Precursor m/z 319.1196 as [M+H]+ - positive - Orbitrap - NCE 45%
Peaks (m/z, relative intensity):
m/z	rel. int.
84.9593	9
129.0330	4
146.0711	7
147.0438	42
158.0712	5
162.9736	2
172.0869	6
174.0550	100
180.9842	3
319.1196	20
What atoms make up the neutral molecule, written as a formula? C18H14N4O2. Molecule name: 2-{2-[3-(pyridin-3-yl)-1H-pyrazol-1-yl]ethyl}-2,3-dihydro-1H-isoindole-1,3-dione. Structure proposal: O=C1c2ccccc2C(=O)N1CCn1ccc(-c2cccnc2)n1.
